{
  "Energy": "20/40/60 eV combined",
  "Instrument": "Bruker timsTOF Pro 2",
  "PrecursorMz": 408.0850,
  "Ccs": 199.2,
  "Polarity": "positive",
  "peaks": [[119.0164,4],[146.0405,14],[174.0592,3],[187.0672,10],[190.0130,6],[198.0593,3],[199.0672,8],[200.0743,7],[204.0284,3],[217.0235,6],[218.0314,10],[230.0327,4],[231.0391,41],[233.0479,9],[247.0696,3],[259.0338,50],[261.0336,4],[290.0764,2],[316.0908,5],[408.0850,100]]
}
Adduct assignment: [M+H]+
So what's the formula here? C18H18FN3O3S2
Enter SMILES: O=S1(=O)CCC(N(C)C(=O)c2cc3c(C)nn(-c4ccc(F)cc4)c3s2)C1
